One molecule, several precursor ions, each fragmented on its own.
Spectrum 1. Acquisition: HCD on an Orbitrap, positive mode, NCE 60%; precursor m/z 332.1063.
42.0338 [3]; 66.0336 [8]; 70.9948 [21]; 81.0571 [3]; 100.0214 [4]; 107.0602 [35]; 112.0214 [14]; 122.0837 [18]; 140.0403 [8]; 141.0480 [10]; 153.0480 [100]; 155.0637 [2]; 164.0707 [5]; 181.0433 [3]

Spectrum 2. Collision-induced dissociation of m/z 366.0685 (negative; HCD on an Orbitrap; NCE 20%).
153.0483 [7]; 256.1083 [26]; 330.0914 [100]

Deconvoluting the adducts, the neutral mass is 331.0990 from 332.1063 as [M+H]+, 331.0991 from 366.0685 as [M+Cl]-.
{"formula": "C16H17N3O3S", "fragments": "from the [M+H]+ precursor, 164.0707 C9H10NO2+; 153.0480 C7H9N2S+; 141.0480 C6H9N2S+; 140.0403 C6H8N2S+; 107.0602 C6H7N2+", "smiles": "COC(=O)c1cccc(NC(=O)CSc2cc(C)nc(C)n2)c1"}
